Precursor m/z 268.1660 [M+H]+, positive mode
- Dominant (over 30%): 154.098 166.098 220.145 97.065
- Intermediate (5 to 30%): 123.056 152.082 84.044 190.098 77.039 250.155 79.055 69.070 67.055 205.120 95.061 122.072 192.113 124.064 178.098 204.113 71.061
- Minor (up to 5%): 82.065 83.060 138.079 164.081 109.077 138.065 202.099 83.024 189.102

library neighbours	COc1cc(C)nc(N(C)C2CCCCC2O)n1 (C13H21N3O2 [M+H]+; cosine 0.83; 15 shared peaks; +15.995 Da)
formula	C13H21N3O3
precursor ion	C13H22N3O3+
fragments	220.145 C12H18N3O+; 166.098 C8H12N3O+; 154.098 C7H12N3O+
smiles	Cc1cc(OC)nc(N(C)CC2(O)CCOCC2)n1
name	4-{[(4-methoxy-6-methylpyrimidin-2-yl)(methyl)amino]methyl}oxan-4-ol
instrument	Bruker timsTOF Pro 2
collision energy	40 eV
ccs	158.9
